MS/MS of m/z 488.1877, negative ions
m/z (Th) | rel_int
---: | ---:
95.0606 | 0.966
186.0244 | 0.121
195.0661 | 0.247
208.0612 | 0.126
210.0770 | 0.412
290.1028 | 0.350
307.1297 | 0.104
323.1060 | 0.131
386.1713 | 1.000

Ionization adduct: [M-H]-. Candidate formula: C25H27N7O2S. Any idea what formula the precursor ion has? C25H26N7O2S-. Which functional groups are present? amide; thioether; benzene ring; furan; pyrazole; pyrimidine. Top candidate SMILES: CCC(Sc1nc2ccccc2c2nc(CCn3nc(C)cc3C)nn12)C(=O)NCc1ccco1. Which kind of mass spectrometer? Orbitrap ID-X. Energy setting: NCE 20/30/60 merged.
